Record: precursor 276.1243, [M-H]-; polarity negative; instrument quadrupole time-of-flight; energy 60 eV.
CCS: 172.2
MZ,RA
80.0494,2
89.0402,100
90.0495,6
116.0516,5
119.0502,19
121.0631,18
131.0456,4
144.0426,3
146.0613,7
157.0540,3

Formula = C15H19NO4
Precursor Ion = C15H18NO4-
Fragments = 146.0613 C9H8NO-; 119.0502 C8H7O-; 116.0516 C8H6N-; 90.0495 C7H6-; 89.0402 C7H5-
Rdbe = 7
Smiles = COCc1ccc(C(=O)N2CCCC(C(=O)O)C2)cc1
